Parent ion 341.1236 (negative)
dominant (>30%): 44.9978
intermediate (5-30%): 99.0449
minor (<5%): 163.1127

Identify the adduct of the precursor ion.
[M+HCOO]-
Possible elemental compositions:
C9H21FN6S2 (+0.3 ppm), C15H20O6 (-2.0 ppm), C8H17FN6O5 (+3.2 ppm); 15 CHNOPSFCl formulas within 5 ppm
Assigned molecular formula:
C15H20O6
Fragmentation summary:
163.1127 C11H15O-, 99.0449 C5H7O2-, 44.9978 CHO2-
double_bond_equivalents:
6
What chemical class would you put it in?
Organoheterocyclic compounds > Pyrans > Pyranones and derivatives
What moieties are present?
ester, lactone, alcohol
Give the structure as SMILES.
CC=C(C)C(=O)OC1C=CC(=O)OC1C=CC(O)C(C)O
Any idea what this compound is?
Phomopsolide B
Associated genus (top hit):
Phomopsis
Instrument:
Orbitrap ID-X, MSn scans merged into one pseudo-MS2
Which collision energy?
stepped or merged NCE 15/20/40/60
